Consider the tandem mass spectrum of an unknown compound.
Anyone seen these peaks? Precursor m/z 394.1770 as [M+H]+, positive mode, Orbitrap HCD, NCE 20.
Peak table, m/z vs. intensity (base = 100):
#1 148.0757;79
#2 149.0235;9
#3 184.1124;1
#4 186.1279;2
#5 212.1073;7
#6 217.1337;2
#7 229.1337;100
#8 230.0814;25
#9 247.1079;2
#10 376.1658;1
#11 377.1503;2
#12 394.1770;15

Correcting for [M+H]+, the parent compound comes out at 394.1770 - 1.0073 = 393.1697 Da.
Accurate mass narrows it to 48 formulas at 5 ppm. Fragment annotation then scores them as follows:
C19H24FN3O5 -0.7 ppm, 99%
C22H23N3O4 +2.2 ppm, 100%
C20H25F2N3OS +2.8 ppm, 100%
C12H21F2N9O4 +3.2 ppm, 100%
Tie-break: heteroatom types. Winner C22H23N3O4 (+2.2 ppm, RDBE 13); runner-up C12H21F2N9O4 needs more element kinds.
Peak-by-peak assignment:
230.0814 C13H12NO3+, loss of C9H12N2O
229.1337 C14H17N2O+, loss of C8H7NO3
212.1073 C14H14NO+, loss of C8H10N2O3
149.0235 C8H5O3+, loss of C14H19N3O
148.0757 C9H10NO+, loss of C13H14N2O3
Substructures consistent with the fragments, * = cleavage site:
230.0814 *C1(*)CCN(C(=O)c2ccc3c(c2)OCO3)CC1
229.1337 *CCC1(CC*)NC(=O)c2cc(C)ccc2N1C
149.0235 *C(=O)c1ccc2c(c1)OCO2
148.0757 *C(=O)c1cc(C)ccc1N(*)C
Predicted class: N-acylpiperidines
Hence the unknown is O=C(c1ccc2c(c1)OCO2)N1CCC2(CC1)NC(=O)c1cc(C)ccc1N2C, corresponding to C22H23N3O4.
